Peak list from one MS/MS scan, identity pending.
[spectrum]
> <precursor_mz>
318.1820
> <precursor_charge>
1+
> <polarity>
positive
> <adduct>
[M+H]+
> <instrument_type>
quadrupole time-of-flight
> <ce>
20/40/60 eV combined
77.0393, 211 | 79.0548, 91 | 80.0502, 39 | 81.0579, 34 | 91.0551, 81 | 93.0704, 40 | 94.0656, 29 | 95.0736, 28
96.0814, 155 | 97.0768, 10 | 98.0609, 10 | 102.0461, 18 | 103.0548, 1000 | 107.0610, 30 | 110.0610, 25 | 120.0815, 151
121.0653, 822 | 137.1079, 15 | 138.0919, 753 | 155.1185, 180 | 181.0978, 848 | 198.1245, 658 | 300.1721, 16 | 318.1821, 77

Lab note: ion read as [M+H]+, so M = 318.1820 - 1.0073 = 317.1747 Da.
Formula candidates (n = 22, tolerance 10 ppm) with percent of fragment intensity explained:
C10H23N9OS +0.3 ppm, 100%
C17H23N3O3 +2.5 ppm, 100%
C11H24N7O2P +5.7 ppm, 100%
C10H20FN9O2 +7.3 ppm, 100%
Tied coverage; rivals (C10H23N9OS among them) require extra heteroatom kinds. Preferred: C17H23N3O3, +2.5 ppm, RDBE 8.
Subformula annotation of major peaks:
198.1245 C9H16N3O2+, loss of C8H8O
181.0978 C9H13N2O2+, loss of C8H11NO
155.1185 C8H15N2O+, loss of C9H9NO2
138.0919 C8H12NO+, loss of C9H12N2O2
121.0653 C8H9O+, loss of C9H15N3O2
120.0815 C8H10N+, loss of C9H14N2O3
103.0548 C8H7+, loss of C9H17N3O3
96.0814 C6H10N+, loss of C11H14N2O3
77.0393 C6H5+, loss of C11H19N3O3; phenyl
Matched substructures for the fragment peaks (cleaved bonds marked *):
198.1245 *NC(=O)NCC(C)c1c(C)noc1C
181.0978 *C(=O)NCC(C)c1c(C)noc1C
155.1185 *NCC(C)c1c(C)noc1C
138.0919 *CC(C)c1c(C)noc1C
Matched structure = 3-[2-(3,5-dimethyl-1,2-oxazol-4-yl)propyl]-1-[(1S)-2-hydroxy-1-phenylethyl]urea, C17H23N3O3, c1ccccc1C(CO)NC(=O)NCC(C)c1c(C)noc1C
